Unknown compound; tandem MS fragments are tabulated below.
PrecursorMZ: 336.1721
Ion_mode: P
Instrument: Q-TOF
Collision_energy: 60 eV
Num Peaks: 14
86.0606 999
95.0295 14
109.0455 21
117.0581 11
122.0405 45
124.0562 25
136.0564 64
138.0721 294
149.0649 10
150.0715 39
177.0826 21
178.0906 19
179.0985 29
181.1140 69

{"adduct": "[M+H]+", "formula": "C17H22FN3O3", "smiles": "CC(=O)N1CCOC(C(=O)N2CCN(c3cccc(F)c3)CC2)C1"}
